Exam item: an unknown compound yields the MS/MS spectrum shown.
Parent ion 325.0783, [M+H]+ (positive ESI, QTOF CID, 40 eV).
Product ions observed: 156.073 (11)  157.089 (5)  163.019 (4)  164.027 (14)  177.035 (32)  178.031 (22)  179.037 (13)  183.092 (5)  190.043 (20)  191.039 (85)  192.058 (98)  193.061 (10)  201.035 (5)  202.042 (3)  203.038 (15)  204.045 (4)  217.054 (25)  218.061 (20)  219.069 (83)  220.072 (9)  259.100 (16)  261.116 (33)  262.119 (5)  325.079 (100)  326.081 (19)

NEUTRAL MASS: 324.0699
PRECURSOR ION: C15H18ClN2O2S+
FRAGMENTS: 261.116 C15H18ClN2+; 259.100 C15H16ClN2+; 219.069 C12H12ClN2+; 217.054 C12H10ClN2+; 190.043 C11H9ClN+
NEUTRAL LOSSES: O2S (sulfur dioxide) to 261.116
FORMULA: C15H17ClN2O2S
RDBE: 8
GROUPS: aniline nitrogen; benzene ring; pyridine; aryl chloride
SMILES: CC1CN(c2ccnc3ccc(Cl)cc23)CC(C)S1(=O)=O
NAME: 4-(6-chloroquinolin-4-yl)-2,6-dimethyl-1lambda6-thiomorpholine-1,1-dione
